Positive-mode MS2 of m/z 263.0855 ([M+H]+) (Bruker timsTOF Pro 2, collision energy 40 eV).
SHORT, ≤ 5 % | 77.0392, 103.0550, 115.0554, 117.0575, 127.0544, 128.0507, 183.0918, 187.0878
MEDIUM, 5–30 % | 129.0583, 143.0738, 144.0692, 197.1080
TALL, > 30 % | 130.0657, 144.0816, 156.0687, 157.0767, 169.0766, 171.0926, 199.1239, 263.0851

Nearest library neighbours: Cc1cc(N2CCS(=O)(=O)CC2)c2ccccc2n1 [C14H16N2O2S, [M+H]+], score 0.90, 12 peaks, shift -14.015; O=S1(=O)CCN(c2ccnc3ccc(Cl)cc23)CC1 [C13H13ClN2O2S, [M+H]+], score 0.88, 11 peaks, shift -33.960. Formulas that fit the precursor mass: C21H10 (-0.1 ppm), C13H14N2O2S (+2.4 ppm), C8H9F3N6O (-2.9 ppm), C5H10F4N6O2 (-7.3 ppm); 33 CHNOPSFCl formulas within 10 ppm. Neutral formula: C13H14N2O2S. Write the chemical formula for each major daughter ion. 171.0926 C11H11N2+, 169.0766 C11H9N2+, 157.0767 C10H9N2+. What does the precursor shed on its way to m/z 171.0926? C2H4O2S. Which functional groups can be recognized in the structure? sulfone, benzene ring, pyridine. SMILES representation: O=S1(=O)CCN(c2ccnc3ccccc23)CC1.
